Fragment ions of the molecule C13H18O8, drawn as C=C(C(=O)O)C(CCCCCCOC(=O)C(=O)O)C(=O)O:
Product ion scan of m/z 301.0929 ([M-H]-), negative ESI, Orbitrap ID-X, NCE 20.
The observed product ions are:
s [30-100%]:
185.1180 [C10H17O3-], 229.1073 [C11H17O5-]
w [0-5%]:
44.9981 [CHO2-], 211.0971 [C11H15O4-], 213.1127 [C11H17O4-], 257.1021 [C12H17O6-]
